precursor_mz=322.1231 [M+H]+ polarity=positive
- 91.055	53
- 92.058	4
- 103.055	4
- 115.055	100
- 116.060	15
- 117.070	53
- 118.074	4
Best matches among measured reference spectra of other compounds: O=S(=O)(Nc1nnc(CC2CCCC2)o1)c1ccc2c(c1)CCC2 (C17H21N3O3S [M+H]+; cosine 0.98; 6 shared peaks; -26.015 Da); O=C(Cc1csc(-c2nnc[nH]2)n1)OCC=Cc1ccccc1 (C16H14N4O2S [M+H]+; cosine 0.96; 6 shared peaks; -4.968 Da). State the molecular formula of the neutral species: C15H19N3O3S. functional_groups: sulfonamide; benzene ring. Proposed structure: CC(C)(NS(C)(=O)=O)c1noc(C2(c3ccccc3)CC2)n1. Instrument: Bruker timsTOF Pro 2. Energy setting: 60 eV. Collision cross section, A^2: 170.4.
